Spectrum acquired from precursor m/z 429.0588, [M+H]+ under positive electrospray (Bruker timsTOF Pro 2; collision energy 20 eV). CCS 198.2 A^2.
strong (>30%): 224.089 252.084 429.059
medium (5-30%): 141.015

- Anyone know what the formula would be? C19H16Cl2F2N2O3
- Annotated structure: O=C(Nc1cc(Cl)c(O)c(Cl)c1)C1CCN(C(=O)c2ccc(F)cc2F)CC1
